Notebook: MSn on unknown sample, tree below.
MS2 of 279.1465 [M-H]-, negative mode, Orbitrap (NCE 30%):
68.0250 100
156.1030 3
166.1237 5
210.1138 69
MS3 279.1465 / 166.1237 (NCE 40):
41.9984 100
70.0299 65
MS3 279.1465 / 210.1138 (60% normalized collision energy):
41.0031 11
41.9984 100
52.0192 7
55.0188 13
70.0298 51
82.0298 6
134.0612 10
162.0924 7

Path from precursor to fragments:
C13H19N4O3-, minus C3H3N3O2 gives C10H16NO-
C13H19N4O3-, minus C2H3N3 gives C11H16NO3-
Formula:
C13H20N4O3
Propose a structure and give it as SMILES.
O=C(O)CCC1CCCN(C(=O)CCn2cncn2)C1
